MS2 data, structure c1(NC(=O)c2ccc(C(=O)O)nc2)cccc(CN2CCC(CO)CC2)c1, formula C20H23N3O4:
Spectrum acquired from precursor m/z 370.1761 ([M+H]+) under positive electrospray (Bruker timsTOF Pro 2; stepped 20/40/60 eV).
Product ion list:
# s (30-100%)
370.1764 [C20H24N3O4+] 326.1863 [C19H24N3O2+] 211.0870 [C13H11N2O+] 184.0757 [C12H10NO+] 132.0446 [C8H6NO+]
# m (5-30%)
308.1764 [C19H22N3O+] 193.0771 [C13H9N2+] 183.0680 [C12H9NO+] 167.0722 166.0651 156.0814 [C11H10N+] 106.0292 [C6H4NO+]
CCS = 194.1
